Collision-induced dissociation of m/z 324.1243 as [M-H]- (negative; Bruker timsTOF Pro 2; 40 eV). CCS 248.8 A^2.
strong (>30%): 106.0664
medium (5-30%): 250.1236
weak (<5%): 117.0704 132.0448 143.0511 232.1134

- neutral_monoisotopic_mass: 325.1314
- What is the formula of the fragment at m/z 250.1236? C17H16NO-
- Molecular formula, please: C19H19NO4
- functional_groups: carboxylic acid; amide; benzene ring
- Any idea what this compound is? 2-{2-[2-(3,4-dihydro-1H-2-benzopyran-1-yl)acetamido]phenyl}acetic acid
- Proposed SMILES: O=C(O)Cc1ccccc1NC(=O)CC1OCCc2ccccc21
